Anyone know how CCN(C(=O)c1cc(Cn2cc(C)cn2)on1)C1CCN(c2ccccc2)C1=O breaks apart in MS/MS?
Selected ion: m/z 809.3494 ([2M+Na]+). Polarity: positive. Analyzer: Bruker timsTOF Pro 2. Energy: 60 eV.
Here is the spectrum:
159.053 2
160.076 14
187.123 8
203.119 100
225.101 5
231.113 24
416.170 80
CCS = 265.9
